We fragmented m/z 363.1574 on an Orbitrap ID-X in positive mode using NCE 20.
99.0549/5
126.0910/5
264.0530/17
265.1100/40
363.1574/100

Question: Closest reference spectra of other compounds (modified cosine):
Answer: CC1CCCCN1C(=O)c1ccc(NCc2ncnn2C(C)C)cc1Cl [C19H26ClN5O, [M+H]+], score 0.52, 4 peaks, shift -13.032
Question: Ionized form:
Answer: [M+H]+
Question: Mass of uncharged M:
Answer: 362.1510
Question: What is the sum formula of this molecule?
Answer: C18H23ClN4O2
Question: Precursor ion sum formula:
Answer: C18H24ClN4O2+
Question: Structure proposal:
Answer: CCc1nnc(CNc2ccc(C(=O)N3CCCCC3C)c(Cl)c2)o1
Question: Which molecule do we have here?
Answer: 3-chloro-N-[(5-ethyl-1,3,4-oxadiazol-2-yl)methyl]-4-(2-methylpiperidine-1-carbonyl)aniline
